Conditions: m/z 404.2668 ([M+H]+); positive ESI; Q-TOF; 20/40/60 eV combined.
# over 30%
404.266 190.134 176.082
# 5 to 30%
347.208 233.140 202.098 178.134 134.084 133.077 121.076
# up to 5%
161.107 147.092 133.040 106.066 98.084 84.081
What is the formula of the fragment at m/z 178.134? C10H16N3+
From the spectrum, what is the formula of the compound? C21H33N5O3
Functional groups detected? tertiary amine; aniline nitrogen; urea; pyridine; piperazine
Can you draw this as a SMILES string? CN1CCN(c2ccc(CNC(=O)N3CCOC4(CCOCC4)CC3)cn2)CC1
